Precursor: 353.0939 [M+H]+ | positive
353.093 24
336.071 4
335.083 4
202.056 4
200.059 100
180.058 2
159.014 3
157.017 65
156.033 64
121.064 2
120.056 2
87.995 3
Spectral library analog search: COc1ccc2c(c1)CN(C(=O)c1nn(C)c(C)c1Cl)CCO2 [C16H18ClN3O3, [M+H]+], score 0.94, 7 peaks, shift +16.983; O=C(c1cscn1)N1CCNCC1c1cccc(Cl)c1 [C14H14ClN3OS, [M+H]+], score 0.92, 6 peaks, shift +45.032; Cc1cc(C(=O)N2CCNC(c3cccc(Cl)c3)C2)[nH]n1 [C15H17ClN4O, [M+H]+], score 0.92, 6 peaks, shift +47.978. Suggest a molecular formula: C16H18Cl2N4O. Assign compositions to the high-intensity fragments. 335.083 C16H17Cl2N4+; 200.059 C8H11ClN3O+; 156.033 C6H7ClN3+. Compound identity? 1-(4-chloro-1,5-dimethyl-1H-pyrazole-3-carbonyl)-2-(3-chlorophenyl)piperazine. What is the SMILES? Cc1c(Cl)c(C(=O)N2CCNCC2c2cccc(Cl)c2)nn1C. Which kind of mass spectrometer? Bruker timsTOF Pro 2. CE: stepped 20/40/60 eV. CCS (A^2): 181.6.
